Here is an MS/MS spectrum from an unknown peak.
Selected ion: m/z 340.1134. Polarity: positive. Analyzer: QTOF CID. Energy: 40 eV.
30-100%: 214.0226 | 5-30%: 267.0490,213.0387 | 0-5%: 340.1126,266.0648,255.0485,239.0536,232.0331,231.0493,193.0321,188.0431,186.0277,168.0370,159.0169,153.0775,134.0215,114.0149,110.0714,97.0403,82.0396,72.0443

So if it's [M+H]+, the molecule itself is 340.1134 - 1.0073 = 339.1061 Da.
Mass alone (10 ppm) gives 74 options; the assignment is C13H12F3N7O, error +1.7 ppm, RDBE 10.
Formulas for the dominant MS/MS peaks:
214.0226 C8H3F3N3O+, loss of C5H10N4
213.0387 C8H4F3N4+, loss of C5H9N3O
Matched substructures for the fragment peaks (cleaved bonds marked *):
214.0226 *C(=O)c1cc2nccc(C(F)(F)F)n2n1
Best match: CCn1nncc1CNC(=O)c1cc2nccc(C(F)(F)F)n2n1 [C13H12F3N7O]
